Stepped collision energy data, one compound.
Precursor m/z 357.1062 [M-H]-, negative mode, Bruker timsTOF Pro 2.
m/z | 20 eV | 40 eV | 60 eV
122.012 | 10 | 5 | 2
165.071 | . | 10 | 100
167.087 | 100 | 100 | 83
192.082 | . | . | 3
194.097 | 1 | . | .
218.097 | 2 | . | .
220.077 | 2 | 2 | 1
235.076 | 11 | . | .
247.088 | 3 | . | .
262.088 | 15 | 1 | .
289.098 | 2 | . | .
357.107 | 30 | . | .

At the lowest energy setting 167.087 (C13H11-) is the base peak; at the highest, 165.071 (C13H9-) is.
Peak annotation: 167.087 C13H11-, 165.071 C13H9-, 122.012 C5H2N2O2-. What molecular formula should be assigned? C19H16F2N2O3. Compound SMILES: c1(C)onc(OC(F)F)c1NC(=O)C(c1ccccc1)c1ccccc1. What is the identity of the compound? N-[3-(difluoromethoxy)-5-methyl-1,2-oxazol-4-yl]-2,2-diphenylacetamide.
